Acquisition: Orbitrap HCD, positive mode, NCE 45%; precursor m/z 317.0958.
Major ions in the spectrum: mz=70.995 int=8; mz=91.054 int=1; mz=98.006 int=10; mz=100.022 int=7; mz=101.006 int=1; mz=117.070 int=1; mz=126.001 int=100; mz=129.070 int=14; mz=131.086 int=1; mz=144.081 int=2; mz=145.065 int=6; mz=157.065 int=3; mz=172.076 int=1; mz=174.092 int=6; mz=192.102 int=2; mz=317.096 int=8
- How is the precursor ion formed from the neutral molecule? [M+H]+
- What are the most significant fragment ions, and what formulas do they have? 129.070 C10H9+, 126.001 C5H4NOS+, 98.006 C4H4NS+
- Suggest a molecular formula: C16H16N2O3S
- What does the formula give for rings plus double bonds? 10
- Identify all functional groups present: carboxylic acid, amide, benzene ring, pyrrolidine, thiazole
- 2D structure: Cc1ncsc1C(=O)N1CC(C(=O)O)C(c2ccccc2)C1
